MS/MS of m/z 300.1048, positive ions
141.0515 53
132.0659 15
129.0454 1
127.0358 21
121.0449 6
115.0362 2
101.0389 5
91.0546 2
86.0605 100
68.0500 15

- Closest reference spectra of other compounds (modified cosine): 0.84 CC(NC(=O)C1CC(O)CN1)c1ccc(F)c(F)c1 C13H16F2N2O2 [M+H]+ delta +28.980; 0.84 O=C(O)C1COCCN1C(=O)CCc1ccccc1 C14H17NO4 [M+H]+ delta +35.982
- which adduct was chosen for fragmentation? [M+H]+
- Formulas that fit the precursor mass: C14H15F2NO4 (+2.0 ppm), C9H19ClFN5OS (-2.6 ppm), C9H16ClF2N5O2 (+4.9 ppm), C14H18FNO3S (-5.4 ppm), C8H18ClN5O5 (-7.1 ppm); 38 CHNOPSFCl formulas within 10 ppm
- What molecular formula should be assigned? C14H15F2NO4
- Can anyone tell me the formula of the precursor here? C14H16F2NO4+
- Enter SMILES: O=C(O)C1CC(O)CN1C(=O)CCc1ccc(F)c(F)c1
- Instrument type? Bruker timsTOF Pro 2
- Energy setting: 40 eV
- CCS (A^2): 160.9
